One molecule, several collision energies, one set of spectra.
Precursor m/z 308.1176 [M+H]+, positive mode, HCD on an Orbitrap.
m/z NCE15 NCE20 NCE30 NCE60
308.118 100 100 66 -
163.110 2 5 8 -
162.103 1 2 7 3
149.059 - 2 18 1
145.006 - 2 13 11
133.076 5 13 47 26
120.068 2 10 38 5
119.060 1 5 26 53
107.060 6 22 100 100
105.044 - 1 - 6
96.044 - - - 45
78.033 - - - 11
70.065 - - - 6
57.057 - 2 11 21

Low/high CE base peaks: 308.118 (C13H18N5O2S+) / 107.060 (C6H7N2+).
fragments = 145.006 C4H5N2O2S+, 133.076 C8H9N2+, 120.068 C7H8N2+, 119.060 C7H7N2+, 107.060 C6H7N2+, 78.033 C5H4N+, 57.057 C3H7N+
formula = C13H17N5O2S
smiles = CN(C1CN(c2ccccn2)C1)S(=O)(=O)c1cnn(C)c1
